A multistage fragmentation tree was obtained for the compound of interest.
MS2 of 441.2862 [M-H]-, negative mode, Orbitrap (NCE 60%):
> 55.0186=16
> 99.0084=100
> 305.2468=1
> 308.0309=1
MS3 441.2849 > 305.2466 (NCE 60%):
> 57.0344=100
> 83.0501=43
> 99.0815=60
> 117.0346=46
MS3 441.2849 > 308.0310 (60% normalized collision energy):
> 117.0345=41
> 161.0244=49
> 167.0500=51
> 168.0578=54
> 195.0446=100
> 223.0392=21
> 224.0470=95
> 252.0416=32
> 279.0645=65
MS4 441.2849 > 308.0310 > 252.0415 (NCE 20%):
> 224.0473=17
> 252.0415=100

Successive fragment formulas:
C24H41O7- -(C4H8O5)-> C20H33O2-
FORMULA: C24H42O7
CLASS: Lipids and lipid-like molecules > Prenol lipids > Diterpenoids
SMILES: CC(CCOC(=O)CCC(=O)O)CCC1(C)C(C)CCC2(C)C1CC(O)C(O)C2(C)O
